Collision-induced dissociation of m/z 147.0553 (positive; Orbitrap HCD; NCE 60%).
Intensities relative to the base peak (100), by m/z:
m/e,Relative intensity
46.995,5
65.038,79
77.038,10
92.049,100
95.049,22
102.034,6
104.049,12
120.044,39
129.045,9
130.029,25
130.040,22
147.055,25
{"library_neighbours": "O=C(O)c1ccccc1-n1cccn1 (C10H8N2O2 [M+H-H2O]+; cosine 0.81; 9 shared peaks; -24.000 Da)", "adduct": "[M+H]+", "candidate_formulas": "C8H6N2O (+0.1 ppm)", "formula": "C8H6N2O", "precursor_ion": "C8H7N2O+", "np_class": "Alkaloids; Anthranilic acid alkaloids", "smiles": "O=c1nc[nH]c2ccccc12", "name": "4-Hydroxyquinazoline", "main_family": "Hydrangeaceae"}
